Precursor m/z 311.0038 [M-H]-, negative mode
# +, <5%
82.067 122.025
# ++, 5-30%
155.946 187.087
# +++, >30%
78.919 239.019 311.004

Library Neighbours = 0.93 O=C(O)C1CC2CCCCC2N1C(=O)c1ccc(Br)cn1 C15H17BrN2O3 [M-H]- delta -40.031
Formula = C12H13BrN2O3
Groups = carboxylic acid, amide, pyridine, piperidine, aryl bromide
Smiles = O=C(O)C1CCCCN1C(=O)c1ccc(Br)cn1
Instrument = Bruker timsTOF Pro 2
Collision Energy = 20 eV
Ccs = 175.6
